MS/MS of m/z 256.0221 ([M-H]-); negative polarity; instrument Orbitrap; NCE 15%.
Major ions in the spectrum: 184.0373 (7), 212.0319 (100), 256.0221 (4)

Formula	C11H6F3NO3
Fragments	212.0319 C10H5F3NO-, 184.0373 C9H5F3N-
Neutral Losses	CO2 (carbon dioxide) to 212.0319
Smiles	O=C(O)c1ncoc1-c1cccc(C(F)(F)F)c1
Name	5-[3-(trifluoromethyl)phenyl]-1,3-oxazole-4-carboxylic acid
